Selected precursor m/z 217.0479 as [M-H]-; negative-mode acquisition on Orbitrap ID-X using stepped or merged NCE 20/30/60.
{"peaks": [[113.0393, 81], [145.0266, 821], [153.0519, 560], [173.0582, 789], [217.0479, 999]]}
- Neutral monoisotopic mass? 218.0555
- Formula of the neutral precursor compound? C10H9F3O2
- Major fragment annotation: 173.0582 C9H8F3-; 153.0519 C9H7F2-; 145.0266 C7H4F3-; 113.0393 C9H5-
- Neutral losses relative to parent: CO2 (carbon dioxide) to 173.0582
- Double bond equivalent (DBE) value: 5
- Structure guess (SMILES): CC(C(=O)O)c1ccc(C(F)(F)F)cc1
